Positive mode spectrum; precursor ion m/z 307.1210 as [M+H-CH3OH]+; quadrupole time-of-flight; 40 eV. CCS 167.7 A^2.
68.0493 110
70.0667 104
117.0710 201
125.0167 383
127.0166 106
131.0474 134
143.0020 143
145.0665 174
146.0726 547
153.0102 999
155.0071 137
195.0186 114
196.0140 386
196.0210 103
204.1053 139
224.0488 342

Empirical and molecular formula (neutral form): C17H23ClN2O3
Structure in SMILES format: COC1(CNC(=O)N2CCC(Oc3ccccc3Cl)C2)CCC1
